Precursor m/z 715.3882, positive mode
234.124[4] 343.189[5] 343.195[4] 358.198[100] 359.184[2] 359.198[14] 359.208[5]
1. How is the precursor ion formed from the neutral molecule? [2M+H]+
2. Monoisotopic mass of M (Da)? 357.1913
3. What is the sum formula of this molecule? C17H23N7O2
4. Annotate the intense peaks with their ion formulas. 358.198 C17H24N7O2+; 234.124 C12H16N3O2+
5. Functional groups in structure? amide, lactam, pyrazole
6. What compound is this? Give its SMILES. CCN1C(=O)CC(C(=O)N2CCn3ncnc3C2)C1c1cnn(C)c1C
7. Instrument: Bruker timsTOF Pro 2
8. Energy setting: 20 eV
9. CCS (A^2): 269.2
